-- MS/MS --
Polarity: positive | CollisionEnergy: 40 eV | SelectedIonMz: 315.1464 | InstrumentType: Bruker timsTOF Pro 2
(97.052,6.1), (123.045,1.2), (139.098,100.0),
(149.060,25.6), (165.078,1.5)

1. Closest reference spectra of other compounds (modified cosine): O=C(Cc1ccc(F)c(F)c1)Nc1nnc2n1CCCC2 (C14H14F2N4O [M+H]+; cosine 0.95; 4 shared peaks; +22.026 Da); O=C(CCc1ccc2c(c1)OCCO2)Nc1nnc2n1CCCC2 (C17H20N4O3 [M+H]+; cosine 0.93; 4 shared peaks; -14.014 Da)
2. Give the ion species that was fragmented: [M+H]+
3. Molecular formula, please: C16H18N4O3
4. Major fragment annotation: 149.060 C9H9O2+; 139.098 C6H11N4+; 97.052 C3H5N4+
5. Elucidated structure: O=C(Cc1ccc2c(c1)OCCO2)Nc1nnc2n1CCCC2
